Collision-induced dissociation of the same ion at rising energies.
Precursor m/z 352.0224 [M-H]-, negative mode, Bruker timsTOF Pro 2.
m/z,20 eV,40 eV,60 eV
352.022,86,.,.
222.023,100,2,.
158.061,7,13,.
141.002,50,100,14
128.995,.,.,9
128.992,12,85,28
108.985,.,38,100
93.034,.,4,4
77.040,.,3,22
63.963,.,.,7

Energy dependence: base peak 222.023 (C10H8NO3S-) at low CE -> 108.985 (C6H2Cl-) at high CE.
FORMULA: C16H13ClFNO3S
SMILES: O=C(NC1CCS(=O)(=O)c2ccccc21)c1ccc(Cl)cc1F
NAME: 4-chloro-N-(1,1-dioxo-3,4-dihydro-2H-1lambda6-benzothiopyran-4-yl)-2-fluorobenzamide
